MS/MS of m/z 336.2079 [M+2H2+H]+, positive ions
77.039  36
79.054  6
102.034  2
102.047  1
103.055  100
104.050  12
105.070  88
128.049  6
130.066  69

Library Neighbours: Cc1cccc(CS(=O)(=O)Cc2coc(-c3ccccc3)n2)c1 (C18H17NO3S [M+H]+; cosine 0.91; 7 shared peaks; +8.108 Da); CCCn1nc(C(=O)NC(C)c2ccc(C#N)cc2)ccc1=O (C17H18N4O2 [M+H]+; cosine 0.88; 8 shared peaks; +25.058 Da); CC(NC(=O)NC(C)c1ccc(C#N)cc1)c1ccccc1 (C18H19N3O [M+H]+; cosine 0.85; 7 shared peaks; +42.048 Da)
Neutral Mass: 331.1685
Formula: C21H21N3O
Fragments: 130.066 C9H8N+; 128.049 C9H6N+; 105.070 C8H9+; 104.050 C7H6N+; 103.055 C8H7+; 79.054 C6H7+; 77.039 C6H5+
Diagnostic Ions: 77.039 = phenyl
Groups: amide, benzene ring, imidazole
Smiles: CC(NC(=O)c1ccc2c(c1)CCC2)c1ccc(-n2ccnc2)cc1
Instrument: Bruker timsTOF Pro 2
Collision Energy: 60 eV
Ccs: 185.5
